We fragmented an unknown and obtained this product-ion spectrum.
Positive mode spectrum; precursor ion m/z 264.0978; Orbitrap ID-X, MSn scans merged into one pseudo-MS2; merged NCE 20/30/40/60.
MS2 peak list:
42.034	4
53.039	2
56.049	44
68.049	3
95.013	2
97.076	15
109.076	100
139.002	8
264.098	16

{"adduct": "[M+H]+", "formula": "C12H13N3O4", "smiles": "Cc1c(CNC(=O)c2ccc(C(=O)O)o2)cnn1C"}
